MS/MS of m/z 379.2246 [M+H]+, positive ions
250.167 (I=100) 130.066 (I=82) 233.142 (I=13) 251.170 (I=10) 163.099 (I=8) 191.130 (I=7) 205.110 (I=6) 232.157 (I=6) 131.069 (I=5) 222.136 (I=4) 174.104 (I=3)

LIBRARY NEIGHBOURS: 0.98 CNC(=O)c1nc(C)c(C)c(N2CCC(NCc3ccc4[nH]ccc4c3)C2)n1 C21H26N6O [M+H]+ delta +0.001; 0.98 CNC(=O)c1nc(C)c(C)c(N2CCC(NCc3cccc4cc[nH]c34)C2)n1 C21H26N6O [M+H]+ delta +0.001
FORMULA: C21H26N6O
SMILES: CNC(=O)c1nc(C)c(C)c(N2CCC(NCc3cccc4[nH]ccc34)C2)n1
INSTRUMENT: Bruker timsTOF Pro 2
COLLISION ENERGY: 40 eV
CCS: 194.2
